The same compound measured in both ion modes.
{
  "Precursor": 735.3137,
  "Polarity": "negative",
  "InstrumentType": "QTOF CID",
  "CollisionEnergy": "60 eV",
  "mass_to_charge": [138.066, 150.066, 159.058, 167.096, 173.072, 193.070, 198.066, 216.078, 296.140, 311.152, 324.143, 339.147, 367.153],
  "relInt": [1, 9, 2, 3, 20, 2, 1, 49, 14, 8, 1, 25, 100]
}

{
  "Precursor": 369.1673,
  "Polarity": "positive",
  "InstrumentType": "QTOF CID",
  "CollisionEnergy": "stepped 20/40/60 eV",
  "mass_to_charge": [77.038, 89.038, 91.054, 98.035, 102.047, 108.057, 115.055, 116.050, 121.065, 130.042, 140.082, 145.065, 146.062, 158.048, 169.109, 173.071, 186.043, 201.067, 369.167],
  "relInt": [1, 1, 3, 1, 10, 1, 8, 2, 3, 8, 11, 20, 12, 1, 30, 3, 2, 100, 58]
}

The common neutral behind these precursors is 368.1605 from 735.3137 as [2M-H]-; 368.1600 from 369.1673 as [M+H]+.
1. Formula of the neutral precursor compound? C18H20N6O3
2. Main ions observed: from the [M+H]+ precursor, 201.067 C11H9N2O2+; 169.109 C7H13N4O+; 140.082 C6H10N3O+; 130.042 C7H4N3+; 91.054 C7H7+
3. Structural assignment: COc1cccc(-c2cc(C(=O)N3CCCC(c4nc(=O)[nH][nH]4)C3)[nH]n2)c1
4. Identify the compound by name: 5-{1-[3-(3-methoxyphenyl)-1H-pyrazole-5-carbonyl]piperidin-3-yl}-2,3-dihydro-1H-1,2,4-triazol-3-one
